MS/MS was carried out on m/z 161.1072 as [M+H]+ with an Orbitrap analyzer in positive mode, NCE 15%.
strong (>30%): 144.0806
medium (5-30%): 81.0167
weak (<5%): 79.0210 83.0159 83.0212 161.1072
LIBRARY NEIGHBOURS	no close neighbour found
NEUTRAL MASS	160.1000
CANDIDATE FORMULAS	C10H12N2 (-0.8 ppm)
FORMULA	C10H12N2
FRAGMENTS	144.0806 C10H10N+
NEUTRAL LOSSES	H3N (ammonia) to 144.0806
NP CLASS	Alkaloids; Tryptophan alkaloids; Simple indole alkaloids
SMILES	NCCc1c[nH]c2ccccc12
NAME	tryptamine
REPORTED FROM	Catharanthus roseus, Tabernaemontana divaricata, Rauvolfia serpentina, Nitraria schoberi and 15 more
